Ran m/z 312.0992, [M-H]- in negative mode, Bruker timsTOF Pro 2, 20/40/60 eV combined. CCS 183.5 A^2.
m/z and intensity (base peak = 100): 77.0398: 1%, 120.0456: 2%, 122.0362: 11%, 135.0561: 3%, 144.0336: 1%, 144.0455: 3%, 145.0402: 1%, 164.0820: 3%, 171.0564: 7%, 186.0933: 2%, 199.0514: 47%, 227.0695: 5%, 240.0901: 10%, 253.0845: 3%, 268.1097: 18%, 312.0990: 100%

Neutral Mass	313.1063
Precursor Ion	C16H14N3O4-
Formula	C16H15N3O4
Groups	carboxylic acid; amide; benzene ring; pyrrolidine
Smiles	Cc1noc(C23CC(CN2C(=O)c2ccc(C(=O)O)cc2)C3)n1
Name	4-[1-(3-methyl-1,2,4-oxadiazol-5-yl)-2-azabicyclo[2.1.1]hexane-2-carbonyl]benzoic acid
